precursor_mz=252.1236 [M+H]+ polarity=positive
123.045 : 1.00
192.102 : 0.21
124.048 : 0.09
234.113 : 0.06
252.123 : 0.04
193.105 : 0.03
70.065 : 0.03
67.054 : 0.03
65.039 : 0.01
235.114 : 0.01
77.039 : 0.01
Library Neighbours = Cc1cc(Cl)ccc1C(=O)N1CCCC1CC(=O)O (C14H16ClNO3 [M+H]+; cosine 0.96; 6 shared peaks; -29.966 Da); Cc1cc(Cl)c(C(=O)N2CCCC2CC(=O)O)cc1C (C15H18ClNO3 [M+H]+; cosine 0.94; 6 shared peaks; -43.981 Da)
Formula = C13H17NO4
Neutral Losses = H2O (water) to 234.113, C2H4O2 (acetic acid) to 192.102
Smiles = Cc1cc(C)c(C(=O)N2CCCC2CC(=O)O)o1
Instrument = Bruker timsTOF Pro 2
Collision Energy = stepped 20/40/60 eV
Ccs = 155.0
